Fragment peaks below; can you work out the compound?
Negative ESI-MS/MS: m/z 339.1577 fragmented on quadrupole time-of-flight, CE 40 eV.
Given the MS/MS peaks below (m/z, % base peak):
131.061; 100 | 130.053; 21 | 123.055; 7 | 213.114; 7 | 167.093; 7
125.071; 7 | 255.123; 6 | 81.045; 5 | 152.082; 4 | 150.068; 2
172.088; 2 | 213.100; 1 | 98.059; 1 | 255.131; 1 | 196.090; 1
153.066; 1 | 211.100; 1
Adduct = [M-H]-
Formula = C17H20N6O2
Groups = amide, tertiary amine, benzene ring, pyrrolidine, pyrazole
Smiles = CC(=O)NC1(c2nc(C)no2)CCN(Cc2ccc3cn[nH]c3c2)C1
